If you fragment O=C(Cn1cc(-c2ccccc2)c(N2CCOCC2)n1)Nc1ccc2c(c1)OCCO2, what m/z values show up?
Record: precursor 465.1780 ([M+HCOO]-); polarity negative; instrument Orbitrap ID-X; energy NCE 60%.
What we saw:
large, > 30 %: 149.0109; 155.0605 [C10H7N2-]
medium, 5–30 %: 44.9976; 121.0162; 122.0239 [C6H4NO2-]; 147.0317; 150.0186 [C7H4NO3-]; 156.0684 [C10H8N2-]; 173.0706; 198.1024 [C12H12N3-]; 228.1129 [C13H14N3O-]; 391.1400 [C21H19N4O4-]
